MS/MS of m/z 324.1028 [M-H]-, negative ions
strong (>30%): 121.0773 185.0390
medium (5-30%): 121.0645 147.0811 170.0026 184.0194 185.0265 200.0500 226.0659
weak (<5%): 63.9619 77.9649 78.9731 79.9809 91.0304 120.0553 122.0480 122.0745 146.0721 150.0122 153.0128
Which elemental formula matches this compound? C14H19N3O4S
Assign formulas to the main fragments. 226.0659 C9H12N3O2S-; 200.0500 C7H10N3O2S-; 185.0390 C7H9N2O2S-; 153.0128 C6H5N2OS-; 121.0773 C7H9N2-; 78.9731 HNO2S-; 77.9649 NO2S-; 63.9619 O2S-
SMILES: CN(C)c1ccc(S(=O)(=O)N2C3CCC2C(C(=O)O)C3)cn1
MS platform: Bruker timsTOF Pro 2
CE: 60 eV
Collision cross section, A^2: 175.6
